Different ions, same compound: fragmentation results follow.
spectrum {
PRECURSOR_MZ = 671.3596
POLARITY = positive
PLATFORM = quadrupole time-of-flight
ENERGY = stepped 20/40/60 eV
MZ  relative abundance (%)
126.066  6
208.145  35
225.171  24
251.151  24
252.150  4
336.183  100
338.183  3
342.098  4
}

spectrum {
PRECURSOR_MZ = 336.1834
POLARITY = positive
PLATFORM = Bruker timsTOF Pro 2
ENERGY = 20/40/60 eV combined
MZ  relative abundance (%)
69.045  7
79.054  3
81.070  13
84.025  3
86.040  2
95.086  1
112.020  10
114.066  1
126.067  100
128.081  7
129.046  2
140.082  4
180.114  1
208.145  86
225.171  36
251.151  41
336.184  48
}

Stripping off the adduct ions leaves 335.1762 from 671.3596 as [2M+H]+; 335.1761 from 336.1834 as [M+H]+.
Which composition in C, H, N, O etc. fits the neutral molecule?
C16H22FN5O2
Formula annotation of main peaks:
from the [2M+H]+ precursor, 336.183 C16H23FN5O2+; 225.171 C11H21N4O+; 208.145 C11H18N3O+; 126.066 C5H8N3O+
In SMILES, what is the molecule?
Cn1nc(CC2CCCCC2NC(=O)c2cc(F)c[nH]2)n(C)c1=O
